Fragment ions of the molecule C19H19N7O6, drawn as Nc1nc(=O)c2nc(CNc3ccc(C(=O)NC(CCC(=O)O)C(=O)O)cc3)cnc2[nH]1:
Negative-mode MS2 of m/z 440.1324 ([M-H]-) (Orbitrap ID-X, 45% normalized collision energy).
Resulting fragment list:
Intense [over 30%]: [311.0900 175.0498 [C7H5N5O-]]
Moderate [5 to 30%]: [396.1436 [C18H18N7O4-] 378.1324 [C18H16N7O3-] 353.1374 [C17H17N6O3-] 335.1265 [C17H15N6O2-] 293.0787 [C14H9N6O2-] 267.1008 [C13H11N6O-] 221.0929 [C11H13N2O3-] 203.0829 [C11H11N2O2-] 177.1033 [C10H13N2O-] 162.0420 [C6H4N5O-] 136.0402 135.0560 [C7H7N2O-] 132.0440 [C6H4N4-] 128.0351 [C5H6NO3-]]
